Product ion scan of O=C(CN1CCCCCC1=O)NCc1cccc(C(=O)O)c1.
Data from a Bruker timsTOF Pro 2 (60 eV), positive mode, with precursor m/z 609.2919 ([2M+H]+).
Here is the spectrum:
>30%: [98.0974, 126.0915, 154.0864]
CCS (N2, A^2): 229.0
